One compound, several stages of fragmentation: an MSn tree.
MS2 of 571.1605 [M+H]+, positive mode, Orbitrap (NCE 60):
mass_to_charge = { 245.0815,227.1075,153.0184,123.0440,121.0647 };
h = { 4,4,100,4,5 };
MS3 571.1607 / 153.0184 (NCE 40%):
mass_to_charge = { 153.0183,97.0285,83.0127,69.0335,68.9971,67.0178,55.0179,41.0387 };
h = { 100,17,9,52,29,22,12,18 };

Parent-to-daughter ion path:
C32H27O10+, minus C25H22O6 gives C7H5O4+
{"formula": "C32H26O10", "class": "Flavonoids / Biflavonoids and polyflavonoids", "name": "(-)-CHAMAEJASMENIN B", "smiles": "Oc1cc(O)cc2c1C(=O)C(C1C(=O)c3c(O)cc(O)cc3OC1c1ccc(OC)cc1)C(c1ccc(OC)cc1)O2"}
